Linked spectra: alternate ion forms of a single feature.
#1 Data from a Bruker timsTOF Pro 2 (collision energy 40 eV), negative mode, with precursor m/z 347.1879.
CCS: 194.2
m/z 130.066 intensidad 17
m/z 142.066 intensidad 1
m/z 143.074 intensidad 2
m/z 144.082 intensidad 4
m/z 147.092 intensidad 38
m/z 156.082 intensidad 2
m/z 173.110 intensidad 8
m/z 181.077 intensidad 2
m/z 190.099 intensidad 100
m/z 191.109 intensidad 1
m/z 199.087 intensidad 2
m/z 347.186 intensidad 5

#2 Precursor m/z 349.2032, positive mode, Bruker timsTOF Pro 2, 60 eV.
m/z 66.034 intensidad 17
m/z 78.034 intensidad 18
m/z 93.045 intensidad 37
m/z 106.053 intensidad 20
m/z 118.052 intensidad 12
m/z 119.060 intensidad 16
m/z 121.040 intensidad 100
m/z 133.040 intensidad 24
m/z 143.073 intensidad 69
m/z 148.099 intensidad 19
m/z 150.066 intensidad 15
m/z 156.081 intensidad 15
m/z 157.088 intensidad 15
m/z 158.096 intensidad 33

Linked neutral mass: 348.1952 from 347.1879 as [M-H]-, 348.1959 from 349.2032 as [M+H]+
FORMULA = C21H24N4O
FRAGMENTS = from the [M+H]+ precursor, 158.096 C11H12N+, 143.073 C10H9N+, 133.040 C7H5N2O+, 121.040 C6H5N2O+, 93.045 C5H5N2+
SMILES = Cc1ccc2[nH]cc(CCNC(=O)c3ccc(NCC4CC4)nc3)c2c1
